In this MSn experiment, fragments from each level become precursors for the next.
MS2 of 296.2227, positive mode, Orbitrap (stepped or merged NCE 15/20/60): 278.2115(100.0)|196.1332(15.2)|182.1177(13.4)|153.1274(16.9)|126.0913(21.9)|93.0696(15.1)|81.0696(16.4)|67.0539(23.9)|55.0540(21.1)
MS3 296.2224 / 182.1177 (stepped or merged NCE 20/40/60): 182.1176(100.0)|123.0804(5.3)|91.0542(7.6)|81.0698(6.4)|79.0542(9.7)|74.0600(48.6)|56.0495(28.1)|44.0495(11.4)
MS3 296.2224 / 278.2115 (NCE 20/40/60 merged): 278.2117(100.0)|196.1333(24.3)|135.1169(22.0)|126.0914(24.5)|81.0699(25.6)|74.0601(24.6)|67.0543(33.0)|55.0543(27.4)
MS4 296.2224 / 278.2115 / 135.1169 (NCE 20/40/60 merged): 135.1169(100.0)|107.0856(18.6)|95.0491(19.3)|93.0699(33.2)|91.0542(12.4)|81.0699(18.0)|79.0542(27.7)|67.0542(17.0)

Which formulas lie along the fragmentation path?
C17H30NO3+, minus C7H14O gives C10H16NO2+
C17H30NO3+, minus H2O gives C17H28NO2+, minus C7H13NO2 gives C10H15+
What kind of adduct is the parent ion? [M+H]+
Molecular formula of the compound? C17H29NO3
Resolved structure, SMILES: CC(O)(CC(=O)NC1CCOC2(CCCCC2)C1)C1CC1
